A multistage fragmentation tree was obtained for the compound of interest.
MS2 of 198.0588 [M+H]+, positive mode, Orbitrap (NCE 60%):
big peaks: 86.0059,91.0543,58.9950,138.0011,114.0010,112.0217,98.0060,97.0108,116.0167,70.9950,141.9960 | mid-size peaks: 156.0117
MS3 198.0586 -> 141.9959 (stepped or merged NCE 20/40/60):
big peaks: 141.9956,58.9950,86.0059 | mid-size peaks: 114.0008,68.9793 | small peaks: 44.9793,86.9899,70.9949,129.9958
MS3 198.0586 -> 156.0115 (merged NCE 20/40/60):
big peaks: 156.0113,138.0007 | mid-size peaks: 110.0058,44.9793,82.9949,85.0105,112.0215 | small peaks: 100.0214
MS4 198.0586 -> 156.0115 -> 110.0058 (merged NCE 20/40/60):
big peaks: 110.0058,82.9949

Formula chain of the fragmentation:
C9H12NO2S+ -(C4H8)-> C5H4NO2S+
C9H12NO2S+ -(C3H6)-> C6H6NO2S+ -(CH2O2)-> C5H4NS+
Question: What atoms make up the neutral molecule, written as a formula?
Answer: C9H11NO2S
Question: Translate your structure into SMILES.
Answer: O=C(O)c1scnc1C1CCCC1
